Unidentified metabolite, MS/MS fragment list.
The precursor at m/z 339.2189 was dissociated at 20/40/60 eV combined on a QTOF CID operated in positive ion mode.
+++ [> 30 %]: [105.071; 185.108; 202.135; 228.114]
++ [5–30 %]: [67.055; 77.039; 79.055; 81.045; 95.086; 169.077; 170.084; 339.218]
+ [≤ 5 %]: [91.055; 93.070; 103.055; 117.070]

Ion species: [M+H]+. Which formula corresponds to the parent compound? C20H26N4O. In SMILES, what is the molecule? O=C(NCc1nccn1CCc1ccccc1)NC(C1CC1)C1CC1.
